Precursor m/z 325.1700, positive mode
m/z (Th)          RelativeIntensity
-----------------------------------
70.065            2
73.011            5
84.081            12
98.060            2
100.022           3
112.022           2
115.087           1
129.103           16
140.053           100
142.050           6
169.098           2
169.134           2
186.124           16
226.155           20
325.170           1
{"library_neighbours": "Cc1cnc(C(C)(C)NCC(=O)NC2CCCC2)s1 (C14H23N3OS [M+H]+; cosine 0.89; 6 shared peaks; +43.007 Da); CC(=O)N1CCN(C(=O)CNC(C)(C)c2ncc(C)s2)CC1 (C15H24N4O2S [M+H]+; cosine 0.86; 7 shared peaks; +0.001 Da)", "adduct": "[M+H]+", "neutral_mass": "324.1620", "formula": "C15H24N4O2S", "fragments": "226.155 C11H20N3O2+; 186.124 C8H16N3O2+; 140.053 C7H10NS+; 129.103 C6H13N2O+; 84.081 C5H10N+", "rdbe": "6", "smiles": "Cc1csc(C(C)(C)NCC(=O)NC2CCCCNC2=O)n1", "instrument": "Bruker timsTOF Pro 2", "collision_energy": "stepped 20/40/60 eV", "ccs": "179.2"}
